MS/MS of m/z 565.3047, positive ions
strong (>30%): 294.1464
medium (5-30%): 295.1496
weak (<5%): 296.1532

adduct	[2M+Na]+
neutral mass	271.1572
formula	C17H21NO2
instrument	Bruker timsTOF Pro 2
collision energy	40 eV
ccs	258.5
